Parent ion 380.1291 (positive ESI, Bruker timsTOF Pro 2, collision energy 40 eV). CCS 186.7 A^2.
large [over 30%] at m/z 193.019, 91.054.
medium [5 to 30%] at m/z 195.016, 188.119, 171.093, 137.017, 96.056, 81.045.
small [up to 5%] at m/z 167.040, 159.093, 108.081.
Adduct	[M+H]+
Candidate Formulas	C18H17N7OS (+0.8 ppm), C11H23F2N3O7S (-1.7 ppm), C10H21F3N5O5P (-3.7 ppm); 118 CHNOPSFCl formulas within 10 ppm
Formula	C18H17N7OS
Precursor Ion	C18H18N7OS+
Fragments	193.019 C7H5N4OS+, 188.119 C11H14N3+, 171.093 C11H11N2+, 108.081 C7H10N+, 96.056 C4H6N3+, 91.054 C7H7+, 81.045 C4H5N2+
Smiles	O=C(Nc1c[nH]nc1-c1nccs1)N(Cc1ccccc1)Cc1cc[nH]n1
